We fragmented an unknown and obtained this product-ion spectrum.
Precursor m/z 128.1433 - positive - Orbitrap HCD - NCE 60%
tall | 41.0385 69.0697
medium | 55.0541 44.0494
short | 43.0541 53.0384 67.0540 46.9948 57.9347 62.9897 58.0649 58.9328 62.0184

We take [M+H-H2O]+, so the intact neutral weighs 128.1433 + 17.0033 = 145.1466 Da.
Formula: C8H19NO | error -0.5 ppm | RDBE 0 | only hit within 5 ppm
Assigned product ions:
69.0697 C5H9+, loss of C3H9N
55.0541 C4H7+, loss of C4H11N
53.0384 C4H5+, loss of C4H13N
44.0494 C2H6N+, loss of C6H12
43.0541 C3H7+, loss of C5H11N
41.0385 C3H5+, loss of C5H13N
Class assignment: Alcohols and polyols
Output: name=heptaminol; formula=C8H19NO; smiles=CC(C)(O)CCCC(C)N
The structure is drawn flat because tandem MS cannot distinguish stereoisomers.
